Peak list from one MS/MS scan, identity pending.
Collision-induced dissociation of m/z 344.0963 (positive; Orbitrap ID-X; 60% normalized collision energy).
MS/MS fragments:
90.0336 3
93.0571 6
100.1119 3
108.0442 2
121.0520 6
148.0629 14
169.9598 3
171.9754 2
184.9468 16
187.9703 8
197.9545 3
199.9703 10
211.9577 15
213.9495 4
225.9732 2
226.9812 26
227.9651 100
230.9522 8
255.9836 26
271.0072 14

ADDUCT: [M+H]+
FORMULA: C14H22BrN3O2
GROUPS: amide, methoxy, tertiary amine, aniline nitrogen, benzene ring, aryl bromide
NAME: bromopride
SMILES: CCN(CC)CCNC(=O)c1cc(Br)c(N)cc1OC
